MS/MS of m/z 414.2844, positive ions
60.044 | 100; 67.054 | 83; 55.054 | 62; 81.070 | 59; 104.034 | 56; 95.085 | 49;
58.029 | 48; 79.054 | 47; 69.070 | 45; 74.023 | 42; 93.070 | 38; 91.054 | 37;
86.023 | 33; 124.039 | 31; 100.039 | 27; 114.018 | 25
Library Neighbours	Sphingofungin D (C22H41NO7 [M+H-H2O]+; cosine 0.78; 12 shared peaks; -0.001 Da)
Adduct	[M+H-H2O]+
Formula	C22H41NO7
Rdbe	3
Class	Fatty Acyls / Fatty acids and conjugates
Groups	carboxylic acid; ester; alcohol; primary amine
Smiles	CCCCCCC(O)CCCCCCC=CC(O)C(OC(C)=O)C(O)C(N)C(=O)O
Name	Fumifungin
Reported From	Aspergillus fumigatus
Instrument	Orbitrap ID-X
Collision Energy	NCE 60%
